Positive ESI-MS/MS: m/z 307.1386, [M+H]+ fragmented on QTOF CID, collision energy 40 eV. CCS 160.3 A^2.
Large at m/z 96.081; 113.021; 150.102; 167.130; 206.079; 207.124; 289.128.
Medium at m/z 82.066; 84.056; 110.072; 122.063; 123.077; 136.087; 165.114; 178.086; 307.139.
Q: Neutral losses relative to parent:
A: H2O (water) to 289.128
Q: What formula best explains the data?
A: C12H17F3N4O2
Q: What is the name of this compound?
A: 1-[4-(4-methyl-4H-1,2,4-triazol-3-yl)piperidin-1-yl]-2-(2,2,2-trifluoroethoxy)ethan-1-one
Q: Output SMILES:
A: Cn1cnnc1C1CCN(C(=O)COCC(F)(F)F)CC1
